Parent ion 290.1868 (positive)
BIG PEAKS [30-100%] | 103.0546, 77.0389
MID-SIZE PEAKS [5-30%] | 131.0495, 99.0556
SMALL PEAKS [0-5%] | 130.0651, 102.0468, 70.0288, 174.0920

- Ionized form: [M+H]+
- Neutral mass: 289.1790
- What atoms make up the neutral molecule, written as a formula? C16H23N3O2
- Exercise: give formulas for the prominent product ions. 131.0495 C9H7O+, 103.0546 C8H7+, 77.0389 C6H5+
- Can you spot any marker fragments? 77.0389 = phenyl
- Structure, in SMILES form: CCCNC(=O)CN1CCNC(=O)CC1c1ccccc1
- Instrument: Bruker timsTOF Pro 2
- Collision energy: 60 eV
- CCS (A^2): 183.3
